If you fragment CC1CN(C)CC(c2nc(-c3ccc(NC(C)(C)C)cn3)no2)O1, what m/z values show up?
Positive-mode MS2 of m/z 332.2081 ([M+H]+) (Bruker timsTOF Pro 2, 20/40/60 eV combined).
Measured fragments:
191.130 = 100 C10H15N4+ / 114.092 = 73 C6H12NO+ / 332.209 = 33 C17H26N5O2+ / 86.097 = 23 C5H12N+ /
135.067 = 22 C6H7N4+ / 93.046 = 14 C5H5N2+
Collision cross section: 192.5
